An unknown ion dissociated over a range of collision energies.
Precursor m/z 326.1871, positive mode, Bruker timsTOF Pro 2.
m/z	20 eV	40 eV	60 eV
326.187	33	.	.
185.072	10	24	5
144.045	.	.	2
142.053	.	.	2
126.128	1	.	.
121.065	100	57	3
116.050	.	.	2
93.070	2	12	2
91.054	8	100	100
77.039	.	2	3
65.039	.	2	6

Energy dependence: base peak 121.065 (C8H9O+) at low CE -> 91.054 (C7H7+) at high CE.
- What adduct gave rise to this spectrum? [M+H]+
- Exercise: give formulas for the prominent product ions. 185.072 C11H9N2O+; 121.065 C8H9O+; 93.070 C7H9+; 91.054 C7H7+
- Molecular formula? C19H23N3O2
- What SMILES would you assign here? COc1ccccc1CN(C(=O)c1cc(N(C)C)ccn1)C1CC1
